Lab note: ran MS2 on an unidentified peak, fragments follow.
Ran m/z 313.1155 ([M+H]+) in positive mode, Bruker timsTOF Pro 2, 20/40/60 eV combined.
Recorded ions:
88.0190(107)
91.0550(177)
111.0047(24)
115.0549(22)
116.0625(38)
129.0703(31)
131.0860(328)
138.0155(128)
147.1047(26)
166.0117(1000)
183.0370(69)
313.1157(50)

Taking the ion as [M+H]+, the neutral mass is 313.1155 - 1.0073 = 312.1082 Da.
How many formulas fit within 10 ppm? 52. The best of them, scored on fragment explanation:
C15H15F3N2O2 -1.1 ppm, 100%
C13H20N4OS2 +1.2 ppm, 100%
C18H14F2N2O +2.6 ppm, 100%
C12H16N4O6 +4.0 ppm, 100%
Fragments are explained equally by C18H14F2N2O and C12H16N4O6; identified formula C18H14F2N2O (+2.6 ppm, RDBE 12).
Annotated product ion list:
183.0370 C8H5F2N2O+, loss of C10H10
166.0117 C8H2F2NO+, loss of C10H13N
138.0155 C7H2F2N+, loss of C11H13NO
131.0860 C10H11+, loss of C8H4F2N2O
129.0703 C10H9+, loss of C8H6F2N2O
116.0625 C9H8+, loss of C9H7F2N2O
The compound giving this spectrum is N-(1-benzylcyclopropyl)-4-cyano-2,6-difluorobenzamide, C18H14F2N2O, SMILES N#Cc1cc(F)c(C(=O)NC2(Cc3ccccc3)CC2)c(F)c1.
